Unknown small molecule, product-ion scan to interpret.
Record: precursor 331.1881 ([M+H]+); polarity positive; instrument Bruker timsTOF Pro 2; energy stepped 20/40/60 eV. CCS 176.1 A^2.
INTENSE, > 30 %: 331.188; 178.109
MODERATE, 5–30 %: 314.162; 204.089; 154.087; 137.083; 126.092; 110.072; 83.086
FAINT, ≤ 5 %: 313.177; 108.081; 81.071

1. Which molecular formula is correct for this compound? C16H22N6O2
2. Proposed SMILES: CCC1CC(C(=O)Nc2cn(C)nc2-c2cnn(C)c2)CC(=O)N1
